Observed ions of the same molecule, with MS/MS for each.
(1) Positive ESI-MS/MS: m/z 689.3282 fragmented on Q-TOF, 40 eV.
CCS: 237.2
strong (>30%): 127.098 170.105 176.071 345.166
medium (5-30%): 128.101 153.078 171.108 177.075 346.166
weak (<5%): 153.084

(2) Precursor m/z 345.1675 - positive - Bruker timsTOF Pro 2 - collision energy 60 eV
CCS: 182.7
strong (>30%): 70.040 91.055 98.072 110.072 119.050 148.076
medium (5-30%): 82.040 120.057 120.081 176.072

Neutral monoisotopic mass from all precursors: 344.1605 from 689.3282 as [2M+H]+; 344.1602 from 345.1675 as [M+H]+.
FORMULA	C16H20N6O3
FRAGMENTS	from the [M+H]+ precursor, 148.076 C9H10NO+, 119.050 C8H7O+, 110.072 C5H8N3+, 98.072 C4H8N3+, 91.055 C7H7+
SMILES	CCn1cnnc1CNC(=O)NC(C)c1ccc2c(c1)NC(=O)CO2
